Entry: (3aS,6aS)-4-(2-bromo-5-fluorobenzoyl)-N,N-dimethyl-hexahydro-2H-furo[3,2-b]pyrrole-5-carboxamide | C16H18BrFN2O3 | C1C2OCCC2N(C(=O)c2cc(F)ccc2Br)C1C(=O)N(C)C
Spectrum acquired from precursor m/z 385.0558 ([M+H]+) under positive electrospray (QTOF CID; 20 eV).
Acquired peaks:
HIGH (above 30% of base peak): 312.0037
MID (5-30%): 385.0570 / 339.9985 / 200.9355
CCS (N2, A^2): 171.3
